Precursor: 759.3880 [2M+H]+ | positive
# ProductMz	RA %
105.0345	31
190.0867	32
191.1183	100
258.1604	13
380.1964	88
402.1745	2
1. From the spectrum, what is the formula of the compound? C22H25N3O3
2. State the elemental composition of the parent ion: C44H51N6O6+
3. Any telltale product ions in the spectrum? 105.0345 = benzoyl
4. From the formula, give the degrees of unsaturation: 12
5. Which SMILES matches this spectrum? C(CCC(=O)Nc1ccc(N2CCCC2=O)c(C)c1)NC(=O)c1ccccc1
6. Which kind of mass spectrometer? Bruker timsTOF Pro 2
7. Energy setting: 40 eV
8. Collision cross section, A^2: 270.1
